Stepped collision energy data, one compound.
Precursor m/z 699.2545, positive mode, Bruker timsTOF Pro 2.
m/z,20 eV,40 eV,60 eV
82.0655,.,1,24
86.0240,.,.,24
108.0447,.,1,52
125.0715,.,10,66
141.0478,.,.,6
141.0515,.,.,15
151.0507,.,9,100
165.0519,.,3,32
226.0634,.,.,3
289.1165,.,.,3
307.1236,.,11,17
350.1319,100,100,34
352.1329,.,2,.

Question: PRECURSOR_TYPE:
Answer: [2M+H]+
Question: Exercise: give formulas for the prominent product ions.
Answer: 151.0507 C7H7N2O2+; 125.0715 C6H9N2O+; 108.0447 C6H6NO+; 86.0240 C3H4NO2+; 82.0655 C5H8N+
Question: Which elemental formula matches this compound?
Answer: C17H17F2N3O3
Question: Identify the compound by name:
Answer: 5-[2-(3,4-difluorophenyl)-4-hydroxypyrrolidine-1-carbonyl]-1-methyl-1H-pyrrole-3-carboxamide
Question: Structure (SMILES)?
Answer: Cn1cc(C(N)=O)cc1C(=O)N1CC(O)CC1c1ccc(F)c(F)c1
